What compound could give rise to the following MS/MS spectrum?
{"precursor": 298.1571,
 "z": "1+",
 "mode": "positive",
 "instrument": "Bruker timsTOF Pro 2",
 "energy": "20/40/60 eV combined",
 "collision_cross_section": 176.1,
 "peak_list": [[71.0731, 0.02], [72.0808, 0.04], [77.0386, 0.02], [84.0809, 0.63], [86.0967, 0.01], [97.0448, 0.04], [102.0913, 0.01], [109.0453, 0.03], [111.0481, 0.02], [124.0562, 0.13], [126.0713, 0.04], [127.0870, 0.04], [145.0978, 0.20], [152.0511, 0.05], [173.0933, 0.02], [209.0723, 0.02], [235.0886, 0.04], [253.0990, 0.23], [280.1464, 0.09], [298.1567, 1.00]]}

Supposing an [M+H]+ ion, M works out to 298.1571 - 1.0073 = 297.1498 Da.
23 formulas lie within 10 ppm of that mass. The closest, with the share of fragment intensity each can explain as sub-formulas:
C14H20FN3O3 +3.2 ppm, 98%
C8H21FN7O2P +6.7 ppm, 85%
C17H19N3O2 +7.1 ppm, 78%
C9H23N5O4S +9.2 ppm, 66%
Final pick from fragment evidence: C14H20FN3O3, at +3.2 ppm, RDBE 6.
Assign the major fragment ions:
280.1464 C14H19FN3O2+, loss of water (H2O)
253.0990 C12H14FN2O3+, loss of dimethylamine or ethylamine (C2H7N)
145.0978 C6H13N2O2+, loss of C8H8FNO
124.0562 C7H7FN+, loss of C7H14N2O3
84.0809 C5H10N+, loss of C9H11FN2O3
Solution: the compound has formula C14H20FN3O3 and SMILES Cc1ccc(NC(=O)C(=O)NCC(O)CN(C)C)cc1F.
